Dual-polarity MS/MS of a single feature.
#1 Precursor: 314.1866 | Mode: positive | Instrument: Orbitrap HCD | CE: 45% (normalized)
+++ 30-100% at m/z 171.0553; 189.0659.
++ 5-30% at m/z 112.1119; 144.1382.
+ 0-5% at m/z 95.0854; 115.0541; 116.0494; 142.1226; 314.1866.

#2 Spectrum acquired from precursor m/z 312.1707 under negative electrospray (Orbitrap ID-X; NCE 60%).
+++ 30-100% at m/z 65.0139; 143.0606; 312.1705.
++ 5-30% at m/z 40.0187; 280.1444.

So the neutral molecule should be 313.1793 from 314.1866 as [M+H]+; 313.1780 from 312.1707 as [M-H]-.
Formula	C18H23N3O2
Fragments	from the [M-H]- precursor, 280.1444 C17H18N3O-; 143.0606 C9H7N2-; 65.0139 C3HN2-; 40.0187 C2H2N-
Name	4-(2-METHOXYETHYL)-1-(3-PHENYL-1H-PYRAZOLE-5-CARBONYL)PIPERIDINE
Smiles	COCCC1CCN(C(=O)c2cc(-c3ccccc3)n[nH]2)CC1
